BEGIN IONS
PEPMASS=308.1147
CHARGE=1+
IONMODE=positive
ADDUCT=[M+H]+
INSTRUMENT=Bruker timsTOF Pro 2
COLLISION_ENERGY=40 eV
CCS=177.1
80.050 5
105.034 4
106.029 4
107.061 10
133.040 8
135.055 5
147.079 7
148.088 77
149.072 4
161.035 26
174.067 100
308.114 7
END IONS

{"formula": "C16H13N5O2", "smiles": "Cn1cnc2cc(NC(=O)c3cc(-c4ccco4)[nH]n3)ccc21"}
